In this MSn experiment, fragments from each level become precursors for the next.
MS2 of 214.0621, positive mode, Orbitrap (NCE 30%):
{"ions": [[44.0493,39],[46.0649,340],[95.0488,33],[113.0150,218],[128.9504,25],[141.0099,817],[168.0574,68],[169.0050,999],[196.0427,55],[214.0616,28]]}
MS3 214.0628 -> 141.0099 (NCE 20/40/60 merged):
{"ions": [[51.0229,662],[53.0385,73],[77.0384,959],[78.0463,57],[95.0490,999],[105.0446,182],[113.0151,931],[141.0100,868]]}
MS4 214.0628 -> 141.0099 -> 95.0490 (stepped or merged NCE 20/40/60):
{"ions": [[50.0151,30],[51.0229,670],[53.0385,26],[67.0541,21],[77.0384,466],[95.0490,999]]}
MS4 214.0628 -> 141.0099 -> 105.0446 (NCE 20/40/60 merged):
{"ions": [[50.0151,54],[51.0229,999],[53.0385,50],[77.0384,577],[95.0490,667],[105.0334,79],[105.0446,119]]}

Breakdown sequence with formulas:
C10H13ClNO2+ -(C3H7NO)-> C7H6ClO+
What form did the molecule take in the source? [M+H]+
MolecularFormula: C10H12ClNO2
Proposed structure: CN(C)C(C(=O)O)c1ccc(Cl)cc1
